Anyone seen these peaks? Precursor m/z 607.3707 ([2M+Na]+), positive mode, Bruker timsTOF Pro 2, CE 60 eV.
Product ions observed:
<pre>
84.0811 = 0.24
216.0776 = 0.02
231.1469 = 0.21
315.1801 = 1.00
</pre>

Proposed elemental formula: C15H24N4O2. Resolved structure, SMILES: C1(NC(=O)NC2CCCCC2)(c2noc(C)n2)CCCC1.
